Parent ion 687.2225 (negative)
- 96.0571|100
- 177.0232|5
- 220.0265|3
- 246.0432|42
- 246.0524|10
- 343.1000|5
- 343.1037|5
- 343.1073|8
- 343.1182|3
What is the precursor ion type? [2M-H]-
Monoisotopic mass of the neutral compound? 344.1152
Identify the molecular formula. C16H17ClN6O
What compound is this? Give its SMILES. CCc1nncn1CCNC(=O)c1cc(-c2ccccc2Cl)[nH]n1
MS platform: Bruker timsTOF Pro 2
Energy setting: 60 eV
Collision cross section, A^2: 266.2
